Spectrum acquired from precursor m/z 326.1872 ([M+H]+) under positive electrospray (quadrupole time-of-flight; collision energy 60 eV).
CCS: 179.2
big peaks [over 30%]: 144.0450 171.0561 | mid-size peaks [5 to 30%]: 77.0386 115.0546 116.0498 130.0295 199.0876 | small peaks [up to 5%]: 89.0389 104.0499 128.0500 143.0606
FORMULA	C19H23N3O2
SMILES	O=C(c1cnn(CC)c1-c1ccccc1)N1CCC(O)(C2CC2)C1
